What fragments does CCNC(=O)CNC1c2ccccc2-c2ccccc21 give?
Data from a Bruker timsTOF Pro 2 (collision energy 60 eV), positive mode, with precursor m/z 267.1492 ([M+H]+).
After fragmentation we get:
mz <- c(138.0474, 139.0536, 164.0622, 165.0694)
intensity <- c(41, 92, 264, 999)
